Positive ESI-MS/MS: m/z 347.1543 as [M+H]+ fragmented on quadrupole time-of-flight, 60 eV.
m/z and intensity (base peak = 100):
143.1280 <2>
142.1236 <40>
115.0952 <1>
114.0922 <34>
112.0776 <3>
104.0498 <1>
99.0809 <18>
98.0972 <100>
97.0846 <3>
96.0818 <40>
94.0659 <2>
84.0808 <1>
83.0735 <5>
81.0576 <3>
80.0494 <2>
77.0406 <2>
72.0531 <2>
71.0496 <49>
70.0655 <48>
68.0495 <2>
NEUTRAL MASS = 346.1463
PRECURSOR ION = C17H23N4O2S+
FRAGMENTS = 142.1236 C8H16NO+; 114.0922 C6H12NO+; 99.0809 C6H11O+; 98.0972 C6H12N+; 96.0818 C6H10N+; 83.0735 C5H9N+; 71.0496 C4H7O+; 70.0655 C4H8N+
FORMULA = C17H22N4O2S
RDBE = 9
GROUPS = amide, tertiary amine, benzene ring, piperidine
SMILES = s1c(CN2CCC(OCC)CC2)nnc1C(=O)Nc1ccccc1
